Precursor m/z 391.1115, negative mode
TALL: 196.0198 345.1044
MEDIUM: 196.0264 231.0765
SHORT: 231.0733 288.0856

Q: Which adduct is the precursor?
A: [M+HCOO]-
Q: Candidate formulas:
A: C9H18F3N6O3P (+0.8 ppm), C20H20ClFO2 (-0.8 ppm), C18H16F2N2O3 (+1.2 ppm), C13H19F5N2OS (-1.5 ppm), C12H19ClN6O4 (-6.7 ppm); 87 CHNOPSFCl formulas within 10 ppm
Q: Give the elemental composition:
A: C18H16F2N2O3
Q: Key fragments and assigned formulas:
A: 345.1044 C18H15F2N2O3-; 288.0856 C16H12F2NO2-; 231.0765 C12H11N2O3-
Q: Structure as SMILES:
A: CN(C(=O)CNC(=O)c1ccc(F)c(F)c1)c1ccc2c(c1)CCO2
Q: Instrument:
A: Bruker timsTOF Pro 2
Q: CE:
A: 20 eV
Q: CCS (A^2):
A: 178.9
